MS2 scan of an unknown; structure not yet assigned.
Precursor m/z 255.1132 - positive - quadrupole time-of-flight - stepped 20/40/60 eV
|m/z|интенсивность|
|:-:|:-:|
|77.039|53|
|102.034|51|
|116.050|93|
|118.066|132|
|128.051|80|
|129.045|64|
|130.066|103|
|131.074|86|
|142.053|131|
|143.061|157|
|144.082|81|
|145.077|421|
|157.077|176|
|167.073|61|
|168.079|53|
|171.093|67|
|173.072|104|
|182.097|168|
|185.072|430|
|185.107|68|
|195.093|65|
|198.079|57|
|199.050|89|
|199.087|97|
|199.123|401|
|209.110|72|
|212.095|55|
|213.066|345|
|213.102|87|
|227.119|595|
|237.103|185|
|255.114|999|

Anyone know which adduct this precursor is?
[M+H-CH3OH]+
MolecularFormula:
C16H18N2O3
Propose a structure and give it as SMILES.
COC(=O)c1c(NC(=O)CC2CC2)c2ccccc2n1C
